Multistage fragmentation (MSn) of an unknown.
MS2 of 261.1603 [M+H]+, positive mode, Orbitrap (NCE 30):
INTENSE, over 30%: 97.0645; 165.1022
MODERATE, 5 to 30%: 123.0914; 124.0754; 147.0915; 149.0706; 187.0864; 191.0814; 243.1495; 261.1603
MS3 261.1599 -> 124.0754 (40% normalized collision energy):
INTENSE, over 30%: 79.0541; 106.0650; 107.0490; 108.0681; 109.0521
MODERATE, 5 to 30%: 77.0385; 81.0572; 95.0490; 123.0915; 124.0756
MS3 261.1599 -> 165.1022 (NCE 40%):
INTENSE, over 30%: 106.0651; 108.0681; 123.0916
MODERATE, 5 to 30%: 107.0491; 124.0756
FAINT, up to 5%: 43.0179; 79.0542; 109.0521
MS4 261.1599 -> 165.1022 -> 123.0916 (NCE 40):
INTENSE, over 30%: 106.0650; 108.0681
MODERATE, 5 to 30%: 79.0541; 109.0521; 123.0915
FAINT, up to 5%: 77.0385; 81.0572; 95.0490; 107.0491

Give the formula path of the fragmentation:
C15H21N2O2+ -(C6H8O)-> C9H13N2O+ -(C2H2O)-> C7H11N2+
Formula	C15H20N2O2
Smiles	c1(C)c(NC(C)=O)cccc1NC(=O)C1CC1(C)C
